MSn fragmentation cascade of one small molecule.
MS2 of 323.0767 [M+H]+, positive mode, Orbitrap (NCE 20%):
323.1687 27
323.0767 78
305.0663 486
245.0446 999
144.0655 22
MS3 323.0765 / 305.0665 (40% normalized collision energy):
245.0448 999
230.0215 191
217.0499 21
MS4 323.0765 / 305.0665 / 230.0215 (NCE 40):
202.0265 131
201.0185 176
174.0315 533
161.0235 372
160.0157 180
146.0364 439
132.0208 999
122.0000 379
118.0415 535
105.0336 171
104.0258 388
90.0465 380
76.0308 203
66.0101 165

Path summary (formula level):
C15H15O8+, minus H2O gives C15H13O7+, minus C3H7O2 gives C12H6O5+
Question: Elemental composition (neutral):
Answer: C15H14O8
Question: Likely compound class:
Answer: Organoheterocyclic compounds > Benzopyrans > 1-benzopyrans
Question: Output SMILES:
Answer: COC(=O)c1c(O)c(O)cc2oc3c(c(=O)c12)COC(C)(O)C3
Question: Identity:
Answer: methyl 3,7,8-trihydroxy-3-methyl-10-oxo-1,4-dihydropyrano[4,3-b]chromene-9-carboxylate
